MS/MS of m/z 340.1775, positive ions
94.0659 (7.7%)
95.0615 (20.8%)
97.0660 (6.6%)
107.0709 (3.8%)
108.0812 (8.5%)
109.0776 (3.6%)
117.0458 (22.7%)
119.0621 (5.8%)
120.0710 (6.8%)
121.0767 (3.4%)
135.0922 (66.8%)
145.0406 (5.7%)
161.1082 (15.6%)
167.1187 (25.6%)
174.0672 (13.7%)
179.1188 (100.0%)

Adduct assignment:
[M+H]+
From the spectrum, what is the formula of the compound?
C18H21N5O2
Peak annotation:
179.1188 C10H15N2O+; 167.1187 C9H15N2O+; 135.0922 C8H11N2+
Predicted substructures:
amide; nitrile; pyridine; pyrazole
Assigned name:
5-cyano-6-methyl-N-{[(2R,3S)-2-(1-methyl-1H-pyrazol-4-yl)oxan-3-yl]methyl}pyridine-2-carboxamide
Assigned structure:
Cc1nc(C(=O)NCC2CCCOC2c2cnn(C)c2)ccc1C#N
Which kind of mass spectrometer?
Bruker timsTOF Pro 2
Which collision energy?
stepped 20/40/60 eV
Collision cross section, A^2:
190.3
